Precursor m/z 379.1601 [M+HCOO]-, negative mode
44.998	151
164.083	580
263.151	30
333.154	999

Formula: C14H21F3N4O2
Neutral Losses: CH2O2 (formic acid from the adduct) to 333.154
Rdbe: 5
Smiles: Cc1cc(CC(C)NC(=O)N2CCC(O)(C(F)(F)F)CC2)n[nH]1
Instrument: Orbitrap ID-X
Collision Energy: NCE 15%
